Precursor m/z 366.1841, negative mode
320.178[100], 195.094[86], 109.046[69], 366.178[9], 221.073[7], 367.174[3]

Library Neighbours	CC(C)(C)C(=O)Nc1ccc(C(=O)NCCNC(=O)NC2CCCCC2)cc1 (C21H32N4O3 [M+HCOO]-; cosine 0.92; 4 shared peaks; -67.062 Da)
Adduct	[M-H]-
Candidate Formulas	C19H22FN7 (-1.9 ppm), C16H31F2N3S2 (-3.7 ppm), C21H25N3O3 (+4.9 ppm), C9H25F4N9S (+6.5 ppm), C13H29N5O5S (+6.6 ppm); 48 CHNOPSFCl formulas within 10 ppm
Formula	C21H25N3O3
Fragments	320.178 C20H22N3O-; 221.073 C14H9N2O-; 195.094 C13H11N2-
Groups	amide, tertiary amine, benzene ring, morpholine
Smiles	CC(=O)Nc1cccc(C(=O)NCc2ccc(CN3CCOCC3)cc2)c1
Name	3-acetamido-N-({4-[(morpholin-4-yl)methyl]phenyl}methyl)benzamide
Instrument	Bruker timsTOF Pro 2
Collision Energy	stepped 20/40/60 eV
Ccs	190.8
